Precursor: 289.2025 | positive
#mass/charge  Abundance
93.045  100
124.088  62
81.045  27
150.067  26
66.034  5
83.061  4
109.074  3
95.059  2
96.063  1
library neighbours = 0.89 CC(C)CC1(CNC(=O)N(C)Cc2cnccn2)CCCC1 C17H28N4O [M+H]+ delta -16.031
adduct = [M+H]+
formula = C16H24N4O
precursor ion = C16H25N4O+
fragments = 124.088 C6H10N3+, 93.045 C5H5N2+, 81.045 C4H5N2+
smiles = CN(Cc1cnccn1)C(=O)NC1CC1C1CCCCC1
instrument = Bruker timsTOF Pro 2
collision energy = 40 eV
ccs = 176.5
